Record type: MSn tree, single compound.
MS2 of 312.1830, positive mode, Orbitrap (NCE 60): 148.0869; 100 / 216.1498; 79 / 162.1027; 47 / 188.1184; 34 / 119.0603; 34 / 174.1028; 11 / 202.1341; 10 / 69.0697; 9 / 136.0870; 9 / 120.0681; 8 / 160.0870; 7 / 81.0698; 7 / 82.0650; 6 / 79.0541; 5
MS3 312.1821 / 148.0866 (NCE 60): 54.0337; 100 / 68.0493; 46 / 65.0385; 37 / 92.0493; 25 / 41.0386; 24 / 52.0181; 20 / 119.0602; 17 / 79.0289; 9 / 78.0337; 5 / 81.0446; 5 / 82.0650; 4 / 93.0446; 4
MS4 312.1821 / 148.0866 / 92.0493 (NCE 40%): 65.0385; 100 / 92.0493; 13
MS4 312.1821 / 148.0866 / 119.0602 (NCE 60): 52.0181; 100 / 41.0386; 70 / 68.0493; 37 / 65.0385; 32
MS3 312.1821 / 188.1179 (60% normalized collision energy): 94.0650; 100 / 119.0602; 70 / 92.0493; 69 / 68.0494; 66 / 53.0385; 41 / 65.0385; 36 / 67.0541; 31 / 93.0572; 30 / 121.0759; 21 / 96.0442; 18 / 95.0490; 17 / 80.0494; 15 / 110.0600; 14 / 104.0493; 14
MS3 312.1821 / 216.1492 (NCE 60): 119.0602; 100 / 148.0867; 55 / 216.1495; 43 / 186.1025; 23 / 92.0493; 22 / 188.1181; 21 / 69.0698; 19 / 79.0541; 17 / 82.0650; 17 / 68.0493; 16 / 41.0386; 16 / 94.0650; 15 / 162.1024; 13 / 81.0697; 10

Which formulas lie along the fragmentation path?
C17H22N5O+, minus C9H12N2O gives C8H10N3+, minus C2H4N2 gives C6H6N+
C17H22N5O+, minus C9H12N2O gives C8H10N3+, minus CH3N gives C7H7N2+
C17H22N5O+, minus C6H8N2O gives C11H14N3+
C17H22N5O+, minus C4H4N2O gives C13H18N3+
Q: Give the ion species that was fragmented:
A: [M+H]+
Q: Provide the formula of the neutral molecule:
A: C17H21N5O
Q: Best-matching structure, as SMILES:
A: c1cnc(OCC2CCN(c3ccnc(C4CC4)n3)CC2)cn1
